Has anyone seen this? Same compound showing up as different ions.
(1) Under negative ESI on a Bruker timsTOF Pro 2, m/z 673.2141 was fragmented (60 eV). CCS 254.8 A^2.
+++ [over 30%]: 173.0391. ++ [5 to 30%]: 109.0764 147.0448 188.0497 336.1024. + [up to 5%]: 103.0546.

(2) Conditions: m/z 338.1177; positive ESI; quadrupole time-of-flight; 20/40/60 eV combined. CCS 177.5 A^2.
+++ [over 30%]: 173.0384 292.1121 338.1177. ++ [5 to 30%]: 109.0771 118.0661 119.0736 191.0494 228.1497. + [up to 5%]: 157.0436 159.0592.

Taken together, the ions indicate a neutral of 337.1107 from 673.2141 as [2M-H]-, 337.1104 from 338.1177 as [M+H]+.
FORMULA	C15H19N3O4S
FRAGMENTS	from the [2M-H]- precursor, 336.1024 C15H18N3O4S-; 188.0497 C6H10N3O2S-; 173.0391 C6H9N2O2S-; 147.0448 C9H7O2-; 109.0764 C6H9N2-
NAME	(2R)-2-(1-ethyl-2-methyl-1H-imidazole-4-sulfonamido)-3-phenylpropanoic acid
SMILES	n1c(S(=O)(=O)NC(Cc2ccccc2)C(=O)O)cn(CC)c1C
